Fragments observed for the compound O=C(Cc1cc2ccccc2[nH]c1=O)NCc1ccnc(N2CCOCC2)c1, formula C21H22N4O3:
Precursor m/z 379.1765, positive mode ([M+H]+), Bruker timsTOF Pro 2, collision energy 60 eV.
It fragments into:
**dominant (> 30 %)** 130.066 [C9H8N+]; 158.061 [C10H8NO+]
**intermediate (5–30 %)** 121.076 [C7H9N2+]
**minor (≤ 5 %)** 103.055; 115.055; 128.050 [C9H6N+]; 133.076 [C8H9N2+]; 134.084 [C8H10N2+]; 135.081; 148.089 [C8H10N3+]; 149.094; 177.103 [C10H13N2O+]; 178.110 [C10H14N2O+]; 192.114 [C10H14N3O+]; 193.121; 194.128 [C10H16N3O+]
